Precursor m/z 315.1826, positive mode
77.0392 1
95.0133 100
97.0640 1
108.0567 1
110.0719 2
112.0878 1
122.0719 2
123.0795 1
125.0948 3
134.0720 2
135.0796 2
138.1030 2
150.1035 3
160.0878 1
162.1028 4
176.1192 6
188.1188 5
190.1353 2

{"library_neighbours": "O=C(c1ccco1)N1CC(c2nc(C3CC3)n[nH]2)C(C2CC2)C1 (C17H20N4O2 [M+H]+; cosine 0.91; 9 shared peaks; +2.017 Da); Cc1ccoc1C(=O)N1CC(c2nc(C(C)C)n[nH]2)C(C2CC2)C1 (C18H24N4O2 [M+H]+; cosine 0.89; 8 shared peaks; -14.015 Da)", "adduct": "[M+H]+", "neutral_mass": "314.1743", "formula": "C17H22N4O2", "fragments": "188.1188 C11H14N3+; 176.1192 C10H14N3+; 162.1028 C9H12N3+; 95.0133 C5H3O2+", "smiles": "CC(C)c1n[nH]c(C2CN(C(=O)c3ccco3)CC2C2CC2)n1", "instrument": "Bruker timsTOF Pro 2", "collision_energy": "60 eV", "ccs": "174.6"}
